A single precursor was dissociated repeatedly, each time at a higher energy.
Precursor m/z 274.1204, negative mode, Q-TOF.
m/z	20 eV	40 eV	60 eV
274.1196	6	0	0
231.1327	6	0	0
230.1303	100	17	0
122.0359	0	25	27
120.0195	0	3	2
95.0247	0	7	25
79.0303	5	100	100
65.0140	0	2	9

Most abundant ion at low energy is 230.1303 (C13H16N3O-); at high energy it is 79.0303 (C4H3N2-).
1. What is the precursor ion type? [M-H]-
2. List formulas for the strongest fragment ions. 230.1303 C13H16N3O-, 122.0359 C5H4N3O-, 95.0247 C4H3N2O-, 79.0303 C4H3N2-
3. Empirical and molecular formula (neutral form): C14H17N3O3
4. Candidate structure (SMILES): C=CCC1(NC(=O)c2cnc(C(=O)O)cn2)CCCC1
